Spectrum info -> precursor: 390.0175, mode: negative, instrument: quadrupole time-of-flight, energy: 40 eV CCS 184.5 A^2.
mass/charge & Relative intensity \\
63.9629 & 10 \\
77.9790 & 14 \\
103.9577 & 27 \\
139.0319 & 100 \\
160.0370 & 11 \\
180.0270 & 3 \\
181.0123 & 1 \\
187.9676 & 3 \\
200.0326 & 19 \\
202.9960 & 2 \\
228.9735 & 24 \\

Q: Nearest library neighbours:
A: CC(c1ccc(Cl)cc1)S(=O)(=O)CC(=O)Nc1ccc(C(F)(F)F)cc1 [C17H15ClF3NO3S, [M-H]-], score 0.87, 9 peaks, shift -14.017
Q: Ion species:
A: [M-H]-
Q: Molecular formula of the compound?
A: C16H13ClF3NO3S
Q: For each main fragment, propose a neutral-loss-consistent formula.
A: 228.9735 C9H6ClO3S-, 200.0326 C9H5F3NO-, 180.0270 C9H4F2NO-, 103.9577 C2O3S-, 77.9790 CH2O2S-, 63.9629 O2S-
Q: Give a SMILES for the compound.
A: O=C(CS(=O)(=O)Cc1ccc(Cl)cc1)Nc1cccc(C(F)(F)F)c1
Q: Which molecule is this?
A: 2-[(4-chlorophenyl)methanesulfonyl]-N-[3-(trifluoromethyl)phenyl]acetamide
